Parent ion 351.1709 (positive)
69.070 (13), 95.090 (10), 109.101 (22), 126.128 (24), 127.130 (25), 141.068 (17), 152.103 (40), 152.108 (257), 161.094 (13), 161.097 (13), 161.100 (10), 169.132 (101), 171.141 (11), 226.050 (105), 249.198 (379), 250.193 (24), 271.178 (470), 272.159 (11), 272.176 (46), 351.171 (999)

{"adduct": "[M+Na]+", "neutral_mass": "328.1821", "candidate_formulas": "C16H28N2O3S (-1.2 ppm), C14H22F2N6O (-1.9 ppm), C16H25F5O (-2.7 ppm), C24H24O (-3.2 ppm), C12H24N8OS (+7.0 ppm); 36 CHNOPSFCl formulas within 10 ppm", "formula": "C16H28N2O3S", "precursor_ion": "C16H28N2NaO3S+", "fragments": "271.178 C15H24N2NaO+; 249.198 C15H25N2O+; 152.108 C9H14NO+", "smiles": "C1CCC(NC(=O)N2CC3CCCCC3C2)CC1S(C)(=O)=O", "instrument": "Bruker timsTOF Pro 2", "collision_energy": "40 eV", "ccs": "187.6"}
